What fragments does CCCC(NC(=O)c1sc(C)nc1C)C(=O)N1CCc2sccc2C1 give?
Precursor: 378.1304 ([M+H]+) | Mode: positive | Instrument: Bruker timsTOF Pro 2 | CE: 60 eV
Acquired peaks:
Tall [over 30%]: m/z 140.0173 [C6H6NOS+]
Medium [5 to 30%]: m/z 70.9959, 112.0223 [C5H6NS+], 114.0380 [C5H8NS+], 211.0911 [C10H15N2OS+]
Short [up to 5%]: m/z 72.0815 [C4H10N+], 73.0115, 98.9908, 111.0269 [C6H7S+]
